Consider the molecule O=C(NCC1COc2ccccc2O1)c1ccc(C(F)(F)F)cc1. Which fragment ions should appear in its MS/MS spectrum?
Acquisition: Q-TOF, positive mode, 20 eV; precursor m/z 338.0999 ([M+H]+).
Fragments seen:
(121.0292 4%)
(149.0604 8%)
(173.0217 100%) [C8H4F3O+]
(338.1005 59%) [C17H15F3NO3+]
Ion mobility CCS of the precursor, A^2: 173.7
